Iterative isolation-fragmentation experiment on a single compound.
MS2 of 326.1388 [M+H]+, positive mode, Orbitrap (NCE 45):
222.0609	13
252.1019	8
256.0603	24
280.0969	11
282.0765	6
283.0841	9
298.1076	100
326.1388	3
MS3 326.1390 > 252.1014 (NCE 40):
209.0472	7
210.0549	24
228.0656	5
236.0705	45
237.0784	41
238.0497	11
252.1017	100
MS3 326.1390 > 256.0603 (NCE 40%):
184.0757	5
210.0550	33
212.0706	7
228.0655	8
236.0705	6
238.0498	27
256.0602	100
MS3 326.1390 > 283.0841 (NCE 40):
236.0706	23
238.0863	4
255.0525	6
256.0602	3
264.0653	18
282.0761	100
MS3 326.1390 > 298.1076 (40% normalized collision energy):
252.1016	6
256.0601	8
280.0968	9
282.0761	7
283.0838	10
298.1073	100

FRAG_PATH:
C19H20NO4+ -(C3H6O2)-> C16H14NO2+
C19H20NO4+ -(C5H10)-> C14H10NO4+
C19H20NO4+ -(C3H7)-> C16H13NO4+
C19H20NO4+ -(C2H4)-> C17H16NO4+
Chemical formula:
C19H19NO4
Output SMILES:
CCOC(=O)c1cc2c(=O)c3cc(C(C)C)ccc3oc2nc1C
